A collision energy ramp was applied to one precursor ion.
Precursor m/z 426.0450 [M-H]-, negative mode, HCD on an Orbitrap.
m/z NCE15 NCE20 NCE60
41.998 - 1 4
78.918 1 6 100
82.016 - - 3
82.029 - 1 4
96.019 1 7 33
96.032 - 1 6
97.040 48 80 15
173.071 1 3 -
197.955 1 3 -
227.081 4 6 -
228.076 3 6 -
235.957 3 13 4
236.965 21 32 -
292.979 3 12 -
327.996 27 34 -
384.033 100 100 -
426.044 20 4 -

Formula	C20H18BrN3O3
Smiles	Cc1cc(NC(=O)C(Cc2ccccc2)NC(=O)c2cccc(Br)c2)no1
